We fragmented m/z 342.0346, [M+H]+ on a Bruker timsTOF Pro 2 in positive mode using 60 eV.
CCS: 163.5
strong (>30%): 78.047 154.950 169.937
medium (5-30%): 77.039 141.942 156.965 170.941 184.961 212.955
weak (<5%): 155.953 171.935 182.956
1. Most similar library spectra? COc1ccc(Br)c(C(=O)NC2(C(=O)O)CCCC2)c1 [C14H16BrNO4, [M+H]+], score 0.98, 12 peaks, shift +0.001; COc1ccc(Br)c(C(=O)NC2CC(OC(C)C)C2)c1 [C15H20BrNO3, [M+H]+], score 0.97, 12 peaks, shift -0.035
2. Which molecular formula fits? C14H16BrNO4
3. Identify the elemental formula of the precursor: C14H17BrNO4+
4. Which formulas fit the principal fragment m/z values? 212.955 C8H6BrO2+; 184.961 C7H6BrO+; 169.937 C6H3BrO+; 154.950 C6H4Br+; 78.047 C6H6+
5. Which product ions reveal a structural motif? 77.039 = phenyl
6. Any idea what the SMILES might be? COc1ccc(Br)c(C(=O)N2CCCCC2C(=O)O)c1
